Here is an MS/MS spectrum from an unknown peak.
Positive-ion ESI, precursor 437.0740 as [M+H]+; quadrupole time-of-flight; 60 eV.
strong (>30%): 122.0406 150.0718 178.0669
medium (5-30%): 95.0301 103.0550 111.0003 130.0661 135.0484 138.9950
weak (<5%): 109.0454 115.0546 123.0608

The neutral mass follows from [M+H]+ as 437.0740 - 1.0073 = 436.0667 Da.
Within 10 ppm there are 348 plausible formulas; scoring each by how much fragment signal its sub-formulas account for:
C13H9F5N8O4 +0.1 ppm, 100%
C17H13FN4O9 +0.2 ppm, 100%
C23H11F3N2O4 -0.8 ppm, 100%
C20H18ClFN2O4S +1.7 ppm, 100%
Fragment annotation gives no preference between C20H18ClFN2O4S and C13H9F5N8O4; C20H18ClFN2O4S is the formula (+1.7 ppm, RDBE 12).
The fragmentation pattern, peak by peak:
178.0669 C10H9FNO+, loss of C10H10ClNO3S
150.0718 C9H9FN+, loss of C11H10ClNO4S
122.0406 C7H5FN+, loss of C13H14ClNO4S
109.0454 C7H6F+, loss of C13H13ClN2O4S; fluorobenzyl
95.0301 C6H4F+, loss of C14H15ClN2O4S
All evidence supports C20H18ClFN2O4S with the connectivity O=C1CC(NC(=O)C2(S(=O)(=O)c3ccc(Cl)cc3)CC2)CN1c1ccccc1F.
